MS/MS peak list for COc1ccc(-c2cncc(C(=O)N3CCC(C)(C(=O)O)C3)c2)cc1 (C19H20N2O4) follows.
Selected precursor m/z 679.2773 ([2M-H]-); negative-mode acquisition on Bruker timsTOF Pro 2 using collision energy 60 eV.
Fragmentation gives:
mz	relative abundance
184.077	60
227.082	6
295.145	100
309.125	4
339.134	34
